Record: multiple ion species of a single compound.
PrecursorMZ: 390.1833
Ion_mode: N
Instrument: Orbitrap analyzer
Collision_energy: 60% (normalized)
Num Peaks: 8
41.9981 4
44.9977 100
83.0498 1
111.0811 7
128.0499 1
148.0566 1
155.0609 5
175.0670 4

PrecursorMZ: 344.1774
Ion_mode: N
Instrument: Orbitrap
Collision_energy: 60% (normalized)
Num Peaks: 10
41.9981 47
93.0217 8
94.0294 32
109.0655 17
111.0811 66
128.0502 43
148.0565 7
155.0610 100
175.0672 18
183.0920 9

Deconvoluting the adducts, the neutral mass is 345.1851 from 390.1833 as [M+HCOO]-; 345.1847 from 344.1774 as [M-H]-.
formula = C19H24FN3O2
fragments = from the [M-H]- precursor, 175.0672 C10H8FN2-; 155.0610 C10H7N2-; 111.0811 C7H11O-; 94.0294 C5H4NO-; 41.9981 CNO-
smiles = OC1CCCCC1(C)CNC(=O)c1cc(-c2cnn(C)c2)ccc1F
